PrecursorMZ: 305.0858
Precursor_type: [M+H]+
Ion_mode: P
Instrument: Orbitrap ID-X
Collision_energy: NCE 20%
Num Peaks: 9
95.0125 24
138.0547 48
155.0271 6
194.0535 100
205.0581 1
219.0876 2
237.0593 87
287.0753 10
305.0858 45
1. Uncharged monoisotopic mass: 304.0783
2. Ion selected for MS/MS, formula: C11H12F3N4O3+
3. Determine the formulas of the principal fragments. 287.0753 C11H10F3N4O2+, 237.0593 C7H8F3N4O2+, 194.0535 C6H7F3N3O+, 138.0547 C7H8NO2+, 95.0125 C5H3O2+
4. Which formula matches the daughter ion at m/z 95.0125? C5H3O2+
5. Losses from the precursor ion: H2O (water) to 287.0753
6. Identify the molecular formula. C11H11F3N4O3
7. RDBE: 7
8. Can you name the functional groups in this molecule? amide, furan, trifluoromethyl
9. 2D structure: Cn1c(C(F)(F)F)nn(CCNC(=O)c2ccco2)c1=O
